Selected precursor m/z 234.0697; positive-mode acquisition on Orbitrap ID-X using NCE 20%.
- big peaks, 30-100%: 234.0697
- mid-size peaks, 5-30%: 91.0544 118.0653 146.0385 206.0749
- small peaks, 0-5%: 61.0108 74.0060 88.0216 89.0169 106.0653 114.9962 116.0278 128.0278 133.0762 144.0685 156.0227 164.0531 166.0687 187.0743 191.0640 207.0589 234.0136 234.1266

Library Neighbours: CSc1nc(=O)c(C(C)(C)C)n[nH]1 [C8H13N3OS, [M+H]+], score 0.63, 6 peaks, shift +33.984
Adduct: [M+H]+
Formula: C11H11N3OS
Fragments: 206.0749 C10H12N3S+, 156.0227 C5H6N3OS+, 91.0544 C7H7+
Rdbe: 8
Name: 6-Benzyl-3-(methylsulfanyl)-1,2,4-triazin-5(2H)-one
Smiles: CSc1nc(=O)c(Cc2ccccc2)n[nH]1
